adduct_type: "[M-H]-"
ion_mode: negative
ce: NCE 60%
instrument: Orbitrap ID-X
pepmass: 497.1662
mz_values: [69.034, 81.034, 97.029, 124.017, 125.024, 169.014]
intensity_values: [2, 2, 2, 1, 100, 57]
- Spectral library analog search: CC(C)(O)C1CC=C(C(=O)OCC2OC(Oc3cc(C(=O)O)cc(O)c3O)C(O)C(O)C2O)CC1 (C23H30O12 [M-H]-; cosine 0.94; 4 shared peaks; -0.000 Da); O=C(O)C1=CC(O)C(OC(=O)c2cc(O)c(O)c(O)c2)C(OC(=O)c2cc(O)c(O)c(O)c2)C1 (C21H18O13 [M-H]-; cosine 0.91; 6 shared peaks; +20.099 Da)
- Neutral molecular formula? C23H30O12
- Structurally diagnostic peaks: 169.014 = gallate
- So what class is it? Saccharolipids
- Connectivity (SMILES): CC(C)(O)C1CC=C(C(=O)OCC2OC(Oc3c(O)cc(C(=O)O)cc3O)C(O)C(O)C2O)CC1
